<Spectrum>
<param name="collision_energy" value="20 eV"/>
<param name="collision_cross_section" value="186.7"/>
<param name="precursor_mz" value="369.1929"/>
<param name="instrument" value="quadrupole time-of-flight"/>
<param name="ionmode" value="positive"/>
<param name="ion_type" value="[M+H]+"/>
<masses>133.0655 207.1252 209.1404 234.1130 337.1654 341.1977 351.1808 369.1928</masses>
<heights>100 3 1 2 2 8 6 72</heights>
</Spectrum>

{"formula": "C20H24N4O3", "fragments": "351.1808 C20H23N4O2+; 341.1977 C19H25N4O2+; 133.0655 C9H9O+", "neutral_losses": "H2O (water) to 351.1808; CO (carbon monoxide) to 341.1977", "rdbe": "11", "smiles": "COC1CC(c2nc(C3CC3)n[nH]2)N(C(=O)C2OCCc3ccccc32)C1"}
